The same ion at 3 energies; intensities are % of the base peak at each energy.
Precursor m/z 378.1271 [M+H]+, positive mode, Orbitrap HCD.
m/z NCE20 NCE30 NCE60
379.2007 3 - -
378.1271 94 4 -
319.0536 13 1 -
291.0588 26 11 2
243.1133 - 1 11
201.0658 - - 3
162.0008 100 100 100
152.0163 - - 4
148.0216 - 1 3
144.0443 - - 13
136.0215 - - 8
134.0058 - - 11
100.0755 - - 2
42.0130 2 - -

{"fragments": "319.0536 C18H11N2O2S+, 291.0588 C17H11N2OS+, 243.1133 C14H15N2O2+, 162.0008 C8H4NOS+, 144.0443 C9H6NO+, 134.0058 C7H4NS+", "formula": "C21H19N3O2S", "smiles": "CC(C)NC(=O)Cn1cc(C(=O)c2cc3cccnc3s2)c2ccccc21"}
